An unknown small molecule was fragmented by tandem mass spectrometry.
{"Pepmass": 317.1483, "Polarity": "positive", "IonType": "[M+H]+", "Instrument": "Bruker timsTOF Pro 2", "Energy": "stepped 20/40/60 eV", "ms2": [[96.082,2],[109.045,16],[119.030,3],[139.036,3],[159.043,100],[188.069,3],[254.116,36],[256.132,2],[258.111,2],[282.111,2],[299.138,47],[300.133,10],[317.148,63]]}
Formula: C15H19F3N2O2
Groups: amide, alcohol, tertiary amine, benzene ring, piperidine, trifluoromethyl
Smiles: OC1(CC(N)=O)CCCN(Cc2cccc(C(F)(F)F)c2)C1
